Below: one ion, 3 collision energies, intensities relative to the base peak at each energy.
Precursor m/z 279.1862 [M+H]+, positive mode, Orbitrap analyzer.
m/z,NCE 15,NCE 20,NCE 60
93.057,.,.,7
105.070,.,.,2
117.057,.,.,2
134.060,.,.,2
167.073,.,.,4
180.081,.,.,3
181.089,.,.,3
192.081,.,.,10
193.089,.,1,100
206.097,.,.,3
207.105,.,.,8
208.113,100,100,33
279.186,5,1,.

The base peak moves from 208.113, C15H14N+, at the lowest energy to 193.089, C14H11N+, at the highest.
{"formula": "C19H22N2", "name": "triprolidine", "smiles": "Cc1ccc(C(=CCN2CCCC2)c2ccccn2)cc1"}
